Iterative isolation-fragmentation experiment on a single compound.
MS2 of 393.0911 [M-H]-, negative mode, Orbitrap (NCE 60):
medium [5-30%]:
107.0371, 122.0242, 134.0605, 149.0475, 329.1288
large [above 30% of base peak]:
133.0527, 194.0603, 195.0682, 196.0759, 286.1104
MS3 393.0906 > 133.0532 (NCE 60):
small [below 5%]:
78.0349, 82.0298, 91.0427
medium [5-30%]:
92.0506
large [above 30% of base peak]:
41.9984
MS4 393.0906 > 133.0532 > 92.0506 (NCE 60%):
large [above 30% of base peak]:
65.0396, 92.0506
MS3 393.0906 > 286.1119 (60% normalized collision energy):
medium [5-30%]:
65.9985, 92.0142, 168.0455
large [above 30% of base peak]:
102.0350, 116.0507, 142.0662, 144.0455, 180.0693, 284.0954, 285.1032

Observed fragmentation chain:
C21H17N2O4S- -(C13H10NO3S)-> C8H7NO- -(C2HO)-> C6H6N-
FORMULA: C21H18N2O4S
SMILES: CC(=O)Nc1ccc(S(=O)(=O)Nc2ccc(C(=O)c3ccccc3)cc2)cc1
